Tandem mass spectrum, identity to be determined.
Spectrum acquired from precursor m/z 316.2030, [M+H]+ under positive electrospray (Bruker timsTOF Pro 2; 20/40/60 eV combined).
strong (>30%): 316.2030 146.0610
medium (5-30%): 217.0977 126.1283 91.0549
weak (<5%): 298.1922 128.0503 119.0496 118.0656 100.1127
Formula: C18H25N3O2
Smiles: CC1(C)CCN(CCNC(=O)CN2Cc3ccccc3C2=O)C1
